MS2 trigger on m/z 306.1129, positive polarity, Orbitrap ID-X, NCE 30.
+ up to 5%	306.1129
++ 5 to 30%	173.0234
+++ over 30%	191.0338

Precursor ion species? [M+H]+. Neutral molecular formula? C19H15NO3. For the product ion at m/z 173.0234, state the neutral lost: C9H11N. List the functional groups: amide, benzene ring. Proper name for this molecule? 3-(3,4-dihydroquinolin-1(2H)-ylcarbonyl)-1H-isochromen-1-one. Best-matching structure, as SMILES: O=C(c1cc2ccccc2c(=O)o1)N1CCCc2ccccc21.
